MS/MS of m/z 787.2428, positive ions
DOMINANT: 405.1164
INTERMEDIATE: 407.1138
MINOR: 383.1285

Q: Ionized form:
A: [2M+Na]+
Q: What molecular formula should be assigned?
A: C20H19FN4OS
Q: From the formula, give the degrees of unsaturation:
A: 13
Q: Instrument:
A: Bruker timsTOF Pro 2
Q: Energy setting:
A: 40 eV
Q: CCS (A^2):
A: 288.3
